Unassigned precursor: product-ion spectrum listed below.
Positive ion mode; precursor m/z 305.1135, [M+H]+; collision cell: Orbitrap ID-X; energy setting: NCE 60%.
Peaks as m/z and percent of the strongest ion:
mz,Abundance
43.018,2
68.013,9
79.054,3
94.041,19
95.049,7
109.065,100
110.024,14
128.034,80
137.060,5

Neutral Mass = 304.1059
Precursor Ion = C15H17N2O5+
Fragments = 110.024 C5H4NO2+, 109.065 C7H9O+, 95.049 C6H7O+, 94.041 C6H6O+, 68.013 C3H2NO+
Formula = C15H16N2O5
Rdbe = 9
Groups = carboxylic acid; amide; methoxy; benzene ring
Smiles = COc1cccc(C(CC(=O)O)NC(=O)c2ncoc2C)c1
